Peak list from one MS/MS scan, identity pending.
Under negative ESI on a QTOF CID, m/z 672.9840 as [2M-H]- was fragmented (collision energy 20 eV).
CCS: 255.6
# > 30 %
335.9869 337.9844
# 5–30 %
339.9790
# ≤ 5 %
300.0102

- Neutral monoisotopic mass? 336.9942
- The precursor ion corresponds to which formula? C24H25Cl4N2O8S2-
- formula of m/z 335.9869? C12H12Cl2NO4S-
- Identify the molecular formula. C12H13Cl2NO4S
- IHD? 6
- Connectivity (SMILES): c1(C(=O)N(CC(=O)O)C2CCOCC2)cc(Cl)sc1Cl
